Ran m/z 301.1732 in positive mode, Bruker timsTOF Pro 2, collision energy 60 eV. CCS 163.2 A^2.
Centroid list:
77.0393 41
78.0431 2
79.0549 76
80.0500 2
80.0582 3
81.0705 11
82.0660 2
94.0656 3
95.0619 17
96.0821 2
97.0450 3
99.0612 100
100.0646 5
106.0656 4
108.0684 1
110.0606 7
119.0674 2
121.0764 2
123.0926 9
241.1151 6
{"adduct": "[M+H]+", "precursor_ion": "C15H23F2N2O2+", "formula": "C15H22F2N2O2", "smiles": "O(C)CCC1(c2noc(C3CCCC(F)(F)C3)n2)CCC1"}
